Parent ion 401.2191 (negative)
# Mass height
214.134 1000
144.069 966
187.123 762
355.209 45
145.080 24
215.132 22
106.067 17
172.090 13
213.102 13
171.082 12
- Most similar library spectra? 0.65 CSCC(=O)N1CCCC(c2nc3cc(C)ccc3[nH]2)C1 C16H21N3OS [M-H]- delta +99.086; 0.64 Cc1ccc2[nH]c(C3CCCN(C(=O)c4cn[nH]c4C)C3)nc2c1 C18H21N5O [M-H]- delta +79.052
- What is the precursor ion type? [M+HCOO]-
- Formula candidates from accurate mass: C20H28N4O2 (-0.9 ppm), C11H30FN8O2P (-1.2 ppm), C19H32O6 (+2.8 ppm), C15H31F3N4S (-3.5 ppm), C15H34ClFN4S (+9.0 ppm); 34 CHNOPSFCl formulas within 10 ppm
- Top-ranked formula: C20H28N4O2
- Precursor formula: C21H29N4O4-
- Major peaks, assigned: 214.134 C13H16N3-, 187.123 C12H15N2-
- What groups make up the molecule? urea, benzene ring, pyrazole
- Structure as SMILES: CCCc1c(NC(=O)NC2CCCOCC2)cnn1-c1cccc(C)c1
- Record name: 3-[1-(3-methylphenyl)-5-propyl-1H-pyrazol-4-yl]-1-(oxepan-4-yl)urea
- Instrument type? Bruker timsTOF Pro 2
- Which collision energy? 40 eV
- CCS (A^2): 218.8
